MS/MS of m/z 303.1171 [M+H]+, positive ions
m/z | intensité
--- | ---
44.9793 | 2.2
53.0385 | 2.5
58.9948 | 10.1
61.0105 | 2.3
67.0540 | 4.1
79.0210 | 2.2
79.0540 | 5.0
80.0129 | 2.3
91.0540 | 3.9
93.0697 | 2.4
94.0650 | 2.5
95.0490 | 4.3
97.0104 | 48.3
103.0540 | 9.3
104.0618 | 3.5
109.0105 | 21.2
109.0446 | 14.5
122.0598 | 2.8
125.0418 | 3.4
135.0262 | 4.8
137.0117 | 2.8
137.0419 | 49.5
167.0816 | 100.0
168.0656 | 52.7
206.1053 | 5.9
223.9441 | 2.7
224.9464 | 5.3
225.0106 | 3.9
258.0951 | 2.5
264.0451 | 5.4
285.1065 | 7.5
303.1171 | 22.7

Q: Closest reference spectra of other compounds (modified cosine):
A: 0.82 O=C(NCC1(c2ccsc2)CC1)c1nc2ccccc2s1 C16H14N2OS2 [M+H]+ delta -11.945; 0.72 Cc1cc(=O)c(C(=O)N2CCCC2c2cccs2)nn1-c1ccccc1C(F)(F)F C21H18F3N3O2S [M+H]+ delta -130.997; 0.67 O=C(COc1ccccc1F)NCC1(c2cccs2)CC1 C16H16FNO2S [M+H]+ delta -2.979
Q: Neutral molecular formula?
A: C16H18N2O2S
Q: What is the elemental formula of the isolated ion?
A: C16H19N2O2S+
Q: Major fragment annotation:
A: 285.1065 C16H17N2OS+, 206.1053 C11H14N2O2+, 167.0816 C8H11N2O2+, 137.0419 C8H9S+, 135.0262 C8H7S+, 125.0418 C7H9S+, 109.0105 C6H5S+, 97.0104 C5H5S+
Q: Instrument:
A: Orbitrap ID-X
Q: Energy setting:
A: NCE 15/20/60 merged
